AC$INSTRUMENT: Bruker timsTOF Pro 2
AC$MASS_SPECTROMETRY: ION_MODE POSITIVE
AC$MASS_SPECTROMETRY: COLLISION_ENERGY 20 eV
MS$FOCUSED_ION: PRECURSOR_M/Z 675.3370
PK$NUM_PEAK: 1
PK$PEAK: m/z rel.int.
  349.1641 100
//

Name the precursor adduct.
[2M+Na]+
Elemental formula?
C18H22N4O2
